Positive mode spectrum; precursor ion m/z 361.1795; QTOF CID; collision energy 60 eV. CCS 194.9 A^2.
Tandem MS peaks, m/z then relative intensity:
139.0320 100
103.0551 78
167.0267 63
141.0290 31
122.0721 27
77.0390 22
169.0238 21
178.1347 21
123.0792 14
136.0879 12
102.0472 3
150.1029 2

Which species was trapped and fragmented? [M+H]+
Propose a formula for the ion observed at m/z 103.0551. C8H7+
What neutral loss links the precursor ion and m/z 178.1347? C9H10ClNO
Neutral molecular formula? C19H25ClN4O
From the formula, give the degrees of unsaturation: 9
Key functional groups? amide, benzene ring, aryl chloride
Name: 4-chloro-2,5-dimethyl-N-(3-{5H,6H,7H,8H,9H-[1,2,4]triazolo[4,3-a]azepin-3-yl}propyl)benzamide
Structure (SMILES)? Cc1cc(C(=O)NCCCc2nnc3n2CCCCC3)c(C)cc1Cl
